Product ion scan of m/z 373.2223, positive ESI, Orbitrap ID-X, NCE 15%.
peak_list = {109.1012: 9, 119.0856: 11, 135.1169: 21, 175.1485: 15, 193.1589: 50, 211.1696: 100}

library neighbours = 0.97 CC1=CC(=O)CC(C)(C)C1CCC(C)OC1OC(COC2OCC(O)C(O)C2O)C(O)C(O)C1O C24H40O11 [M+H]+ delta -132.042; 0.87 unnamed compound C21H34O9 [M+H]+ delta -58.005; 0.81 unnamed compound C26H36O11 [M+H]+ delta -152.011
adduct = [M+H]+
candidate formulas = C19H32O7 (+0.6 ppm), C12H32N6O5S (-1.3 ppm), C17H32ClF3N2O (-1.3 ppm), C13H33FN6OS2 (+2.4 ppm); 27 CHNOPSFCl formulas within 5 ppm
formula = C19H32O7
class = Fatty Acyls / Fatty acyl glycosides
np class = Terpenoids > Apocarotenoids
smiles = CC1=CC(=O)CC(C)(C)C1CCC(C)OC1OC(CO)C(O)C(O)C1O
name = 3,5,5-Trimethyl-4-[3-(beta-D-glucopyranosyloxy)butyl]-2-cyclohexene-1-one
reported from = Epimedium sagittatum, Epimedium grandiflorum
